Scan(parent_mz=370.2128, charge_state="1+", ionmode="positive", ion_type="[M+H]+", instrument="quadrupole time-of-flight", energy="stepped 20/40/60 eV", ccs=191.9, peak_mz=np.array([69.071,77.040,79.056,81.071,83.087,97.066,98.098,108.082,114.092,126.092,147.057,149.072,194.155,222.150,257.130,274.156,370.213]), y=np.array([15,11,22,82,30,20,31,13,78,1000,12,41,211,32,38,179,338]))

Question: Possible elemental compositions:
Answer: C21H27N3O3 (+0.8 ppm), C21H30ClF2N (+5.5 ppm), C14H32FN5OS2 (+6.2 ppm), C16H33F2N3S2 (-7.8 ppm); 44 CHNOPSFCl formulas within 10 ppm
Question: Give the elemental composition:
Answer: C21H27N3O3
Question: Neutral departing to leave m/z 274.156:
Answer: C6H8O
Question: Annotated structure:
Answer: Cc1cc(-c2noc(C3CCC(NC(=O)C4CCCC4)CC3)n2)ccc1O
